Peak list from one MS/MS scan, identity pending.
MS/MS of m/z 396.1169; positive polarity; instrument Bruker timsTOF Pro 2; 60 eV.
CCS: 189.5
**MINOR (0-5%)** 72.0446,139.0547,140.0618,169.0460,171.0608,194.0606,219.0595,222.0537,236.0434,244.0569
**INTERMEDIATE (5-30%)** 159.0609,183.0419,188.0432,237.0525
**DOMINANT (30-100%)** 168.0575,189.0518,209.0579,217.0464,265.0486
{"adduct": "[M+H]+", "neutral_mass": "395.1093", "precursor_ion": "C18H17F3N3O4+", "fragments": "237.0525 C13H8F3O+; 217.0464 C13H7F2O+; 209.0579 C12H8F3+", "formula": "C18H16F3N3O4", "rdbe": "11", "groups": "amide, urea, benzene ring, trifluoromethyl", "smiles": "NC(=O)NC(=O)CCNC(=O)c1cccc(Oc2cccc(C(F)(F)F)c2)c1"}
